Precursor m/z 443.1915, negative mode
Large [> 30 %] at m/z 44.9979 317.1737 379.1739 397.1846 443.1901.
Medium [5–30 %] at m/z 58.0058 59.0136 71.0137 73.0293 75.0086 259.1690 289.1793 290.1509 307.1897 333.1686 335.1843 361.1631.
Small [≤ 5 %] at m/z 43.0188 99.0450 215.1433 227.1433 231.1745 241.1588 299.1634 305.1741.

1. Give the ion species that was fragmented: [M+HCOO]-
2. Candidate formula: C20H30O8
3. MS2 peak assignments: 397.1846 C20H29O8-; 379.1739 C20H27O7-; 317.1737 C19H25O4-; 73.0293 C3H5O2-; 44.9979 CHO2-
4. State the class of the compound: Lipids and lipid-like molecules > Prenol lipids > Terpene lactones
5. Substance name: Picras-4-en-16-one, 1,2,11,12,14,15-hexahydroxy-, (1beta,2alpha,9xi,11beta,12alpha,15beta)-
6. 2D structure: OC1C(O)C(C)C2(O)C(O)C(=O)OC3CC4=C(C)CC(O)C(O)C4(C)C1C32C
7. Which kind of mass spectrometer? Orbitrap ID-X, MSn scans merged into one pseudo-MS2
8. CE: NCE 20/30/40/60 merged
